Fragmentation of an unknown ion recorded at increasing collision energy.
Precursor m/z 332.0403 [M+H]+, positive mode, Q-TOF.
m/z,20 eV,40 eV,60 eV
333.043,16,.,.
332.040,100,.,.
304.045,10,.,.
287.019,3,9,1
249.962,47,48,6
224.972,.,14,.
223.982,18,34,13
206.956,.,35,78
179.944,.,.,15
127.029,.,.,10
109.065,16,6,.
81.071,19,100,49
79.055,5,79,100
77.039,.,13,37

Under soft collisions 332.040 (C15H15BrN3O+) leads; under hard collisions 79.055 (C6H7+) leads.
fragments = 304.045 C14H15BrN3+, 249.962 C9H5BrN3O+, 223.982 C8H7BrN3+, 206.956 C8H4BrN2+, 109.065 C7H9O+, 81.071 C6H9+, 79.055 C6H7+, 77.039 C6H5+
formula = C15H14BrN3O
smiles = C=C1CC(C)(C(=O)Nc2ccc3cc(Br)cnc3n2)C1
